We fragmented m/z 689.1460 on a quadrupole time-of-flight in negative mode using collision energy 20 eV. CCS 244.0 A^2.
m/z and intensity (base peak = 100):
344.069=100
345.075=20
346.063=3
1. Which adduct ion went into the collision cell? [2M-H]-
2. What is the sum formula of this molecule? C18H16ClNO4
3. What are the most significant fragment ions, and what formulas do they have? 344.069 C18H15ClNO4-
